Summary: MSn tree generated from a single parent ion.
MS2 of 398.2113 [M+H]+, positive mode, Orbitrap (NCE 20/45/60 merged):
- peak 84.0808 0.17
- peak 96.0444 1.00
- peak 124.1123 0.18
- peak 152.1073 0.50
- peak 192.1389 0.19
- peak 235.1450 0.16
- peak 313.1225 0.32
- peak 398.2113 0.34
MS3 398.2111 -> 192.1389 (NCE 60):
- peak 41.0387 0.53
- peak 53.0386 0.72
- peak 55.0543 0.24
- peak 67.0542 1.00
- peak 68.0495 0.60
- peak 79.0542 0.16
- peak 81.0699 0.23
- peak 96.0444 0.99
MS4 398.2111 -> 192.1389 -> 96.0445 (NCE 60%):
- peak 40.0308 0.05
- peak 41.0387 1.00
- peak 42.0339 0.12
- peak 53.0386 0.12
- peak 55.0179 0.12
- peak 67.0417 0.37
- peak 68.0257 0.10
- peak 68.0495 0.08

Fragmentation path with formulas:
C19H32N3O4S+ -(C7H14N2O3S)-> C12H18NO+ -(C7H12)-> C5H6NO+
1. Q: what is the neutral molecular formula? C19H31N3O4S
2. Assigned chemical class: Organoheterocyclic compounds > Pyrrolidines > N-acylpyrrolidines
3. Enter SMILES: CC(C)C1C(=O)N(S(C)(=O)=O)C2CCN(C(=O)C=CCN3CCCCC3)C12
